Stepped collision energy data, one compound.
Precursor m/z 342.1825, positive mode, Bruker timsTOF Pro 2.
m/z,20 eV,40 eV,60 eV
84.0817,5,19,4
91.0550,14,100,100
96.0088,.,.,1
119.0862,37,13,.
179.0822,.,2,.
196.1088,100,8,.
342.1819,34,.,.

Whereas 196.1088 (C9H14N3O2+) is the most intense fragment under gentle conditions, 91.0550 (C7H7+) prevails under harsh ones.
- Fragmented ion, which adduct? [M+H]+
- From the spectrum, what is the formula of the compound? C19H23N3O3
- Structure, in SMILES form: N1(C(=O)C(CC)c2ccccc2)CCC(NC(=O)c2ccon2)CC1
